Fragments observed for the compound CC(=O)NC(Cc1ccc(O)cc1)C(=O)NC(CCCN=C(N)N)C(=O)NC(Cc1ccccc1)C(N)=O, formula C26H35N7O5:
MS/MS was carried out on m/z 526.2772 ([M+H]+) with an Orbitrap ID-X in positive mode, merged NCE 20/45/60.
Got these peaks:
70.065[60]
112.087[23]
115.087[22]
120.081[29]
136.076[100]
178.087[68]
206.082[13]
526.277[13]
